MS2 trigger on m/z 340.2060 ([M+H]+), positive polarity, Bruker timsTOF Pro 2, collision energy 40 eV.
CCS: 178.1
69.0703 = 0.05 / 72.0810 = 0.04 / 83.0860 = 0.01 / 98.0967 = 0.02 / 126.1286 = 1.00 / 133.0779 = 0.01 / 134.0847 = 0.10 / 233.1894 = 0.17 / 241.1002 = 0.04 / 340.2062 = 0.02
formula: C17H29N3O2S
fragments: 134.0847 C8H10N2+, 126.1286 C8H16N+, 69.0703 C5H9+
rdbe: 5
smiles: CCCS(=O)(=O)Nc1cccc(NC2CCN(CC)C(C)C2)c1
